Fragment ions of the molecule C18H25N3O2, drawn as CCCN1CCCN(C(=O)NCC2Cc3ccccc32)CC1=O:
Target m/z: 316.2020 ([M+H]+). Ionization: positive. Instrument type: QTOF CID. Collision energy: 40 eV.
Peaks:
strong (>30%): 86.097 72.081
medium (5-30%): 155.118 117.070 129.139 157.134 115.054 98.097 70.065
weak (<5%): 91.055 142.065 100.075
Ion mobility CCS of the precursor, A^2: 171.7
